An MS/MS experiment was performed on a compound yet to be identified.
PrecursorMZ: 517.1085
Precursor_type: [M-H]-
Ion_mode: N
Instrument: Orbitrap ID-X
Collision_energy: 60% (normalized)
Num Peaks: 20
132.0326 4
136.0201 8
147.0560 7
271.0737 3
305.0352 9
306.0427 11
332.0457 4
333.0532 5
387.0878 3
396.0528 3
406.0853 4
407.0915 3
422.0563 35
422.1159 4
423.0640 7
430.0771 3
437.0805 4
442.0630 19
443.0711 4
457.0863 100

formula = C27H20ClFN4O4
rdbe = 19
smiles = COc1cc(Nc2ncc3c(n2)-c2ccc(Cl)cc2C(c2c(F)cccc2OC)=NC3)ccc1C(=O)O
name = Alisertib
